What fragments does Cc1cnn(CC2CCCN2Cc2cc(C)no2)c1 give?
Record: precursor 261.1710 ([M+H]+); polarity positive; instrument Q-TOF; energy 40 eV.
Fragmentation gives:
> 30 %: m/z 96.081 [C6H10N+]	96.045 [C5H6NO+]
5–30 %: m/z 179.119 [C10H15N2O+]	125.071 [C6H9N2O+]	110.097	108.081 [C7H10N+]	84.081 [C5H10N+]	68.050 [C4H6N+]
≤ 5 %: m/z 151.124 [C9H15N2+]	138.091 [C8H12NO+]	122.097 [C8H12N+]	120.081 [C8H10N+]	94.065 [C6H8N+]	82.065 [C5H8N+]
Ion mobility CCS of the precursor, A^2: 159.9
